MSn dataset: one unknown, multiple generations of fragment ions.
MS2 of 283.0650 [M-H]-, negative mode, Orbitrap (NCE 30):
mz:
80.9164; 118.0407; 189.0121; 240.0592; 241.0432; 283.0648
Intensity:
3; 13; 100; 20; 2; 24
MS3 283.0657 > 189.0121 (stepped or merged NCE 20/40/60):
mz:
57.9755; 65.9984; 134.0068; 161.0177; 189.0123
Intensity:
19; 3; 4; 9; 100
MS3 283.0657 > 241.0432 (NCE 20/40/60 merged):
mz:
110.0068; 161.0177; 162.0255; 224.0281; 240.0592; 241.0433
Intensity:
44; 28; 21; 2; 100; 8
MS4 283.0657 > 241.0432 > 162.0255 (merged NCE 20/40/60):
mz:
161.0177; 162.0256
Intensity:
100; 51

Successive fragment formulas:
C14H11N4OS- -(C5H6N2)-> C9H5N2OS-
C14H11N4OS- -(CH2N2)-> C13H9N2OS- -(C5H3O)-> C8H6N2S-
1. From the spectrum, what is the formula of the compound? C14H12N4OS
2. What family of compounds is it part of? Diazanaphthalenes / Benzodiazines
3. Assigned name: Nolatrexed
4. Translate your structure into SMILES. Cc1ccc2[nH]c(N)nc(=O)c2c1Sc1ccncc1
